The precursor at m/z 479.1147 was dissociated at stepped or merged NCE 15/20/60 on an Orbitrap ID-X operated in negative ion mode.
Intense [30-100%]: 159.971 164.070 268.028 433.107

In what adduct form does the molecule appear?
[M+HCOO]-
Which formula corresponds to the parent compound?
C22H24Cl2N2O3
SMILES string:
C1CC(N2C(=O)C3C4CCC(C4)C3C2=O)CCC1C(=O)Nc1ccc(Cl)c(Cl)c1
